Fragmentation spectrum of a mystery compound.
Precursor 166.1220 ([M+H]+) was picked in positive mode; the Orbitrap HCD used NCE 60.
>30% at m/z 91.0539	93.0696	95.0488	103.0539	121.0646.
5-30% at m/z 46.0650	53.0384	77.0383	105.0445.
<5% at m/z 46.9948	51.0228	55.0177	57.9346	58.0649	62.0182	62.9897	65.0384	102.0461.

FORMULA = C10H15NO
CLASS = Benzene and substituted derivatives / Phenethylamines
SMILES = CN(C)CCc1ccc(O)cc1
NAME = Hordenine
REPORTED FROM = Acacia holosericea, Acacia harpophylla, Acacia spirorbis, Acacia baileyana, among others
